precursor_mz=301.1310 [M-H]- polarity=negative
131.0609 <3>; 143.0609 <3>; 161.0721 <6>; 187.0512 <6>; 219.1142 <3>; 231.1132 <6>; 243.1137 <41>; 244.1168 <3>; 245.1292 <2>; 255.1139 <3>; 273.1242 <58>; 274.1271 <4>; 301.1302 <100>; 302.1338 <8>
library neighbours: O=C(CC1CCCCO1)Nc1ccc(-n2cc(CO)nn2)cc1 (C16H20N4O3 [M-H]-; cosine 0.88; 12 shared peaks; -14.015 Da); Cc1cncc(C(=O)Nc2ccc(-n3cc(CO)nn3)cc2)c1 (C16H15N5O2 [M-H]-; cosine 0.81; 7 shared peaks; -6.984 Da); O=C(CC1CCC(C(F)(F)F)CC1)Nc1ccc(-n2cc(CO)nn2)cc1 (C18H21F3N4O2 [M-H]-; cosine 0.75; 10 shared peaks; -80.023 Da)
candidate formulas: C14H26Cl2F2 (+1.0 ppm), C15H18N4O3 (+1.3 ppm), C13H17F3N4O (+9.4 ppm); 33 CHNOPSFCl formulas within 10 ppm
formula: C15H18N4O3
precursor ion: C15H17N4O3-
smiles: O=C(CC1CCCO1)Nc1ccc(-n2cc(CO)nn2)cc1
instrument: Bruker timsTOF Pro 2
collision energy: 20 eV
ccs: 180.5
